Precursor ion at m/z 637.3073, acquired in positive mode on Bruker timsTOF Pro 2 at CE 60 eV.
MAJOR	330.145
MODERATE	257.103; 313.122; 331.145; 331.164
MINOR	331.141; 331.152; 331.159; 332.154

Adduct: [2M+Na]+
Formula: C17H22FNO3
Rdbe: 7
